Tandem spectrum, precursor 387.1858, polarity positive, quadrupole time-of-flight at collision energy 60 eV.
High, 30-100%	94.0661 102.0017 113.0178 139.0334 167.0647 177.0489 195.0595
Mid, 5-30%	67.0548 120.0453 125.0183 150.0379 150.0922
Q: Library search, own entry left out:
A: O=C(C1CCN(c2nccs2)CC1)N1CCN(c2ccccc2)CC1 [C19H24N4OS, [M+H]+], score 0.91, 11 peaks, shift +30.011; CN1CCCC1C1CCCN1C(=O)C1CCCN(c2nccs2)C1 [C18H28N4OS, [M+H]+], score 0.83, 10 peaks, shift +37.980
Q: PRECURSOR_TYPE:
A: [M+H]+
Q: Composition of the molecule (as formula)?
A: C20H26N4O2S
Q: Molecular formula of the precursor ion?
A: C20H27N4O2S+
Q: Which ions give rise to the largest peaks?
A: 195.0595 C9H11N2OS+; 177.0489 C9H9N2S+; 167.0647 C8H11N2S+; 150.0922 C9H12NO+; 139.0334 C6H7N2S+; 113.0178 C4H5N2S+; 94.0661 C6H8N+; 67.0548 C5H7+
Q: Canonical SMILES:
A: COc1ccccc1N1CCN(C(=O)C2CCN(c3nccs3)CC2)CC1
